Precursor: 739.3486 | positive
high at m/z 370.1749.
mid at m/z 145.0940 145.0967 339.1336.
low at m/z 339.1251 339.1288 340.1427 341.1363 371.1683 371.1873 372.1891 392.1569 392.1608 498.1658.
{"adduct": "[2M+H]+", "formula": "C20H23N3O4", "fragments": "370.1749 C20H24N3O4+; 339.1336 C19H19N2O4+; 145.0967 C6H13N2O2+", "name": "N-methyl-4-{2-[2-(naphthalen-1-yl)acetamido]acetyl}morpholine-3-carboxamide", "smiles": "CNC(=O)C1COCCN1C(=O)CNC(=O)Cc1cccc2ccccc12", "instrument": "Bruker timsTOF Pro 2", "collision_energy": "20 eV"}
